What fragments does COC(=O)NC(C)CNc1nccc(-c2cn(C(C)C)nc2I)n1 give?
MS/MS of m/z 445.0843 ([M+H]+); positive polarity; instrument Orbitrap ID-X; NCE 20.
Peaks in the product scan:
116.070 (3%) [C5H10NO2+]
330.021 (2%) [C10H13IN5+]
370.052 (5%) [C13H17IN5+]
413.058 (13%) [C14H18IN6O+]
445.084 (100%) [C15H22IN6O2+]
